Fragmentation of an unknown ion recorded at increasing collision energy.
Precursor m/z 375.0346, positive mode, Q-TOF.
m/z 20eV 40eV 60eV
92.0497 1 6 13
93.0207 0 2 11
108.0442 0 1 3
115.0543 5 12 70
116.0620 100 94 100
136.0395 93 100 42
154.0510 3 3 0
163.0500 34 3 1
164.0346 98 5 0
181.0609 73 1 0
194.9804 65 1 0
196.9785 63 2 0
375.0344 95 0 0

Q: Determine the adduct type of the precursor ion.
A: [M+H]+
Q: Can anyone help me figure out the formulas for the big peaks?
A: 194.9804 C9H8Br+; 181.0609 C8H9N2O3+; 164.0346 C8H6NO3+; 163.0500 C8H7N2O2+; 136.0395 C7H6NO2+; 116.0620 C9H8+; 115.0543 C9H7+; 93.0207 C5H3NO+
Q: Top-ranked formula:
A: C17H15BrN2O3
Q: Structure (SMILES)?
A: COC(=O)c1ccc(C(=O)NC2(c3ccc(Br)cc3)CC2)nc1
